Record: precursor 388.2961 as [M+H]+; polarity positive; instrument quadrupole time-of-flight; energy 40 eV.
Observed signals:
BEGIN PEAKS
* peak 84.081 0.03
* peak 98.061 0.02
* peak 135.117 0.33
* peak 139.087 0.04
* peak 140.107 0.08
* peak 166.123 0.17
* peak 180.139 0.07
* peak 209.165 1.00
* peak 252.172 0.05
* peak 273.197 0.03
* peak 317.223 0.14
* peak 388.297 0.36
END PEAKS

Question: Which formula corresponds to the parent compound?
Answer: C23H37N3O2
Question: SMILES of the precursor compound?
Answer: N1(C(=O)CC2CCN(CC(=O)NC3C4CC5CC(C4)CC3C5)CC2)CCCC1
